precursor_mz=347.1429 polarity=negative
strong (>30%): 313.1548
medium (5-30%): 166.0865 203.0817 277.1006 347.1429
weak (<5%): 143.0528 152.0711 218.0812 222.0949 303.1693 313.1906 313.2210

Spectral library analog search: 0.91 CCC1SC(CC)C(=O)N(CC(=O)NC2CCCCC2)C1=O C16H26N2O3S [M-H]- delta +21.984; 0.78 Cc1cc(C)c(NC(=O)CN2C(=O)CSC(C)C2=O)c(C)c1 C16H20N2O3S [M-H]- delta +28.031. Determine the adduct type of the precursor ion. [M-H]-. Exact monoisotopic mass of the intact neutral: 348.1508. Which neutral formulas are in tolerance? C15H28ClF3OS (+0.1 ppm), C12H25N6O2PS (+1.3 ppm), C18H24N2O3S (-1.7 ppm), C11H24N8OS2 (-3.7 ppm); 36 CHNOPSFCl formulas within 5 ppm. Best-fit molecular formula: C18H24N2O3S. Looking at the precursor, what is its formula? C18H23N2O3S-. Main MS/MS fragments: 313.1548 C18H21N2O3-, 277.1006 C14H17N2O2S-, 203.0817 C11H11N2O2-, 166.0865 C9H12NO2-, 143.0528 C7H11OS-. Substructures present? amide; imide; thioether; benzene ring. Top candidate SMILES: CCC1SC(CC)C(=O)N(CC(=O)Nc2cccc(C)c2C)C1=O. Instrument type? Orbitrap ID-X. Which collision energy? NCE 20.
